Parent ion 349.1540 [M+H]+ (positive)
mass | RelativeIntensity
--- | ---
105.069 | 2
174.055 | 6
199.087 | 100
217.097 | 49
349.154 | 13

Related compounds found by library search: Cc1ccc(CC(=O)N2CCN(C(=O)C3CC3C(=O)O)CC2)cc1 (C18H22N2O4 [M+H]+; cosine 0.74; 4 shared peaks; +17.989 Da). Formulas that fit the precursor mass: C8H23Cl2FN10 (-0.3 ppm), C12H26ClFN2O6 (+1.1 ppm), C19H22F2N2S (-1.3 ppm), C21H20N2O3 (-1.9 ppm); 33 CHNOPSFCl formulas within 5 ppm. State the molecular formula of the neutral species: C21H20N2O3. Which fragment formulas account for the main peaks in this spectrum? 217.097 C12H13N2O2+; 199.087 C12H11N2O+; 174.055 C10H8NO2+. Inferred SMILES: Cc1ccc(CC(=O)OCCNC(=O)c2ccc3ccccc3n2)cc1. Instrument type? Orbitrap ID-X. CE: NCE 20.
